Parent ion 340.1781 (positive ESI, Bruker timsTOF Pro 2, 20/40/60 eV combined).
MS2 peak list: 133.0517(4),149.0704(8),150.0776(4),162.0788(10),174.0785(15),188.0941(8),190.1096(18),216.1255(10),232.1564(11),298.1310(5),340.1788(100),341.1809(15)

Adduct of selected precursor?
[M+H]+
What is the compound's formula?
C18H21N5O2
Compute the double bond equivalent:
11
Which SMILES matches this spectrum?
CCCN(CC1COc2ccccc2O1)c1ncnc2c1ncn2C
Identify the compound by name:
N-[(2,3-dihydro-1,4-benzodioxin-2-yl)methyl]-9-methyl-N-propyl-9H-purin-6-amine
